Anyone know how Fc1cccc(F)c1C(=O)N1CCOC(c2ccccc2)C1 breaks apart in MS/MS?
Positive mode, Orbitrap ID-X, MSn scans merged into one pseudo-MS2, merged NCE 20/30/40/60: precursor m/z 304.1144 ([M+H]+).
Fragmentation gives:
{"data": {"63.0228": 69, "141.0146": 100, "146.0964": 12, "185.0409": 40, "217.0825": 13, "286.1041": 16, "304.1145": 29}}
